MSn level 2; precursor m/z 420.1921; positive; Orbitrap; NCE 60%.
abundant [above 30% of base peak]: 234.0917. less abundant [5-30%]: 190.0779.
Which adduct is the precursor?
[M+H-H2O]+
Formula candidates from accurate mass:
C13H32FN5O8S (-0.4 ppm), C24H27N3O5 (+0.7 ppm), C14H25F2N9O5 (+1.6 ppm); 71 CHNOPSFCl formulas within 5 ppm
Which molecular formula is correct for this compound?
C24H27N3O5
Into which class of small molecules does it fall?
Benzenoids > Benzene and substituted derivatives > Benzoic acids and derivatives
Predicted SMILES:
OC(C)C(NC(=O)c1ccc(C#Cc2ccc(CN3CCOCC3)cc2)cc1)C(=O)NO
